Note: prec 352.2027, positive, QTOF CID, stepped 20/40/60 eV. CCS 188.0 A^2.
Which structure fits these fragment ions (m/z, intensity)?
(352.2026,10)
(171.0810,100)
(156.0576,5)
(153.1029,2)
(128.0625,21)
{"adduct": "[M+H]+", "neutral_mass": "351.1947", "precursor_ion": "C21H26N3O2+", "fragments": "171.0810 C12H11O+, 128.0625 C10H8+", "formula": "C21H25N3O2", "rdbe": "11", "groups": "methoxy, secondary amine, benzene ring, imidazole", "smiles": "COc1ccc2cc(CNCC3CCOC3c3nccn3C)ccc2c1"}
